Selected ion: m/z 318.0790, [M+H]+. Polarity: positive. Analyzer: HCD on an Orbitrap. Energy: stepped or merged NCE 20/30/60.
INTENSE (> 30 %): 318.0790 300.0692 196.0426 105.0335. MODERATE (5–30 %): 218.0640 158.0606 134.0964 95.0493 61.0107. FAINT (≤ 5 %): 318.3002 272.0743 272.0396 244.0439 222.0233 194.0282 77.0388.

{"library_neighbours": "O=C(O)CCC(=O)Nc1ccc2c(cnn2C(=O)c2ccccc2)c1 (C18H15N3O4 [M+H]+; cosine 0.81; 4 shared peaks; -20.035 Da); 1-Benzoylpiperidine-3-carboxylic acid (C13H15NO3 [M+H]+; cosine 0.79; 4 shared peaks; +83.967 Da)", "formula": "C16H15NO4S", "neutral_losses": "H2O (water) to 300.0692; CH2O2 (formic acid (or H2O + CO)) to 272.0743", "smiles": "O=C(O)CC1CC(C(=O)c2ccccc2)=C2SCCN2C1=O"}
